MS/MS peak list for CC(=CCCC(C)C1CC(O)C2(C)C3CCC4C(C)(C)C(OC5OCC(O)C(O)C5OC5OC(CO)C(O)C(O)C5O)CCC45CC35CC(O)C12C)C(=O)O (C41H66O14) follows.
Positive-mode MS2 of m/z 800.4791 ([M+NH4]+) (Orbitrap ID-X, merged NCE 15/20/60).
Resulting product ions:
INTENSE [above 30% of base peak] at m/z 361.1282 435.3263 [C30H43O2+] 453.3366 [C30H45O3+].
MODERATE [5-30%] at m/z 81.0695 [C6H9+] 85.0281 [C4H5O2+] 95.0852 [C7H11+] 97.0281 [C5H5O2+] 103.0538 [C8H7+] 107.0852 [C8H11+] 111.0438 [C6H7O2+] 119.0853 [C9H11+] 131.0487 153.0541 [C8H9O3+] 159.1166 [C12H15+] 471.3471 [C30H47O4+].
